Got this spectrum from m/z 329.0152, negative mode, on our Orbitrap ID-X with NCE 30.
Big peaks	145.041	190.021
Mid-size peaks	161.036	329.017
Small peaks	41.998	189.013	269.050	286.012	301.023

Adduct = [M-H]-
Neutral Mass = 330.0230
Formula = C16H11ClN2O2S
Smiles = O=C(CSc1nc(=O)c2ccccc2[nH]1)c1ccc(Cl)cc1
